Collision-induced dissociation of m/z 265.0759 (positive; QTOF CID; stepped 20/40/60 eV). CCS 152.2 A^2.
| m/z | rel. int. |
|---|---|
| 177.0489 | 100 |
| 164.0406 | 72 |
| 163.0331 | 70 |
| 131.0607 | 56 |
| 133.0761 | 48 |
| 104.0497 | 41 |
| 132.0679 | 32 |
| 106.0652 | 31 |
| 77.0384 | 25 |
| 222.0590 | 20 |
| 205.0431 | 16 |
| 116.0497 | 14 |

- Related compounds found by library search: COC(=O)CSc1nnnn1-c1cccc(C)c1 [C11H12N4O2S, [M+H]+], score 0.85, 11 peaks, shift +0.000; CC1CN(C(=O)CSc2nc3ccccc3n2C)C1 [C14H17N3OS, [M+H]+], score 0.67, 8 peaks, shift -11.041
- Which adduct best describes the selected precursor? [M+H]+
- If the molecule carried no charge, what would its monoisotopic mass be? 264.0681
- Elemental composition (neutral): C11H12N4O2S
- Ion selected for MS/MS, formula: C11H13N4O2S+
- Note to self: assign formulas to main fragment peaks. 77.0384 C6H5+
- Structure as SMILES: COC(=O)CSc1nnnn1-c1ccccc1C
- Compound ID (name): methyl 2-{[1-(2-methylphenyl)-1H-1,2,3,4-tetrazol-5-yl]sulfanyl}acetate
